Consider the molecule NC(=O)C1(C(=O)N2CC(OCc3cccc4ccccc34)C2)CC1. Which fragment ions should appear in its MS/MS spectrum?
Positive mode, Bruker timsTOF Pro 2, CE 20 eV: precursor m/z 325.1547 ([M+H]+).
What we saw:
- 141.071,1.00
- 155.087,0.02
- 167.086,0.13
- 179.087,0.06
- 195.081,0.02
- 196.113,0.04
- 295.145,0.02
Ion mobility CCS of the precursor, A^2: 175.5
